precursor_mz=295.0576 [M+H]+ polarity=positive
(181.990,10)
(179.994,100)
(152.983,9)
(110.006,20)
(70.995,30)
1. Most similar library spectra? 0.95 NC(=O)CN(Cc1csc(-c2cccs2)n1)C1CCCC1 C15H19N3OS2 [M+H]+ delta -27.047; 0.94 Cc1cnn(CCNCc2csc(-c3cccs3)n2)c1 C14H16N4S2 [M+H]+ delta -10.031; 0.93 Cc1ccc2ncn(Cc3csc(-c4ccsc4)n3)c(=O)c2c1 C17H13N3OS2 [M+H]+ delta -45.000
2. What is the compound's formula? C13H14N2O2S2
3. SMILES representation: O=C(O)C1CCCN1Cc1csc(-c2cccs2)n1
4. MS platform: Bruker timsTOF Pro 2
5. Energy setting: 40 eV
6. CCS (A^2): 162.9
